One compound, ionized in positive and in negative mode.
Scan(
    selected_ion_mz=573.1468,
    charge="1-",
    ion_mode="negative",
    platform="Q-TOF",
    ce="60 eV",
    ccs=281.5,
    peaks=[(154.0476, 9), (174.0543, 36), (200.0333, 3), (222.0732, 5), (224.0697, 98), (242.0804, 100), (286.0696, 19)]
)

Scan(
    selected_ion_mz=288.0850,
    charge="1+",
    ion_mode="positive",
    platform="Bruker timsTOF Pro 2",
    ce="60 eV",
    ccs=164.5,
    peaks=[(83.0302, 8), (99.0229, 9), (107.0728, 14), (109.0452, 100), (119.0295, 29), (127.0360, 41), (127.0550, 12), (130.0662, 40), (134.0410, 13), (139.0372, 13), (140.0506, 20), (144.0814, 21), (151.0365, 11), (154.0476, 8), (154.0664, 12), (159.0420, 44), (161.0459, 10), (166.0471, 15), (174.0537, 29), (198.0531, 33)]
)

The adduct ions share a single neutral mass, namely 287.0770 from 573.1468 as [2M-H]-, 287.0777 from 288.0850 as [M+H]+.
1. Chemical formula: C13H12F3NO3
2. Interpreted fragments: from the [M+H]+ precursor, 198.0531 C10H7F3N+, 174.0537 C8H7F3N+, 159.0420 C8H6F3+, 119.0295 C8H4F+, 107.0728 C7H9N+
3. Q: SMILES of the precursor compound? FC(F)(F)c1cccc(NC(=O)C2CC2C(=O)O)c1C
